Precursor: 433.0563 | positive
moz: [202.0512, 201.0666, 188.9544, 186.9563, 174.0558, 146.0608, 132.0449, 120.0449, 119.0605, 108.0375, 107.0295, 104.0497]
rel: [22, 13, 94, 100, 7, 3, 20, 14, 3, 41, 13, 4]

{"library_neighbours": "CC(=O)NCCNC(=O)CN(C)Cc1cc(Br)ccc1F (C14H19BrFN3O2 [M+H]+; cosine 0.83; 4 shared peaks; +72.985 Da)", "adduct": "[M+H]+", "formula": "C20H18BrFN2O3", "fragments": "202.0512 C11H8NO3+, 186.9563 C7H5BrF+, 132.0449 C8H6NO+, 120.0449 C7H6NO+, 108.0375 C7H5F+, 107.0295 C7H4F+, 104.0497 C7H6N+", "smiles": "CCN(Cc1cc(Br)ccc1F)C(=O)c1ccc(N2C(=O)CCC2=O)cc1", "instrument": "Bruker timsTOF Pro 2", "collision_energy": "60 eV", "ccs": "199.2"}
